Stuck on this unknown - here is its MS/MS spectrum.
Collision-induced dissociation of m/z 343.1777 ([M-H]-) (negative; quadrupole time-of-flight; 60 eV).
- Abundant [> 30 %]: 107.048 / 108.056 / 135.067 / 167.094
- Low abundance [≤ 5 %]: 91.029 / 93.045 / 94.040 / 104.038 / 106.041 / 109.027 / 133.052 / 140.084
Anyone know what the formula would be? C18H24N4O3
Compound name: 1-[(3S,4S)-3-methoxy-4-(1H-1,2,3-triazol-4-yl)pyrrolidin-1-yl]-2-[3-(propan-2-yloxy)phenyl]ethan-1-one
Suggested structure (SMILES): C(C)(C)Oc1cccc(CC(=O)N2CC(OC)C(c3c[nH]nn3)C2)c1
